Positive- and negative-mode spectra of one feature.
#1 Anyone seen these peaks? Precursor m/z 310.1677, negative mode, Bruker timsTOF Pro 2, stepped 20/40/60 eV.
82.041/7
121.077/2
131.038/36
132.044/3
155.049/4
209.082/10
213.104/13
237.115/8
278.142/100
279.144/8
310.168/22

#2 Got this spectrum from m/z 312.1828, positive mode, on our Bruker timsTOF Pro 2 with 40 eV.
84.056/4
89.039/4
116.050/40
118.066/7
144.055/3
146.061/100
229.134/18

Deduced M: 311.1750 from 310.1677 as [M-H]-; 311.1755 from 312.1828 as [M+H]+.
{"formula": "C17H21N5O", "fragments": "from the [M+H]+ precursor, 229.134 C14H17N2O+, 146.061 C9H8NO+, 118.066 C8H8N+, 116.050 C8H6N+, 89.039 C7H5+", "smiles": "COc1ccc(C#N)cc1CN1CCCCC1c1n[nH]c(C)n1", "name": "4-methoxy-3-{[2-(5-methyl-1H-1,2,4-triazol-3-yl)piperidin-1-yl]methyl}benzonitrile"}
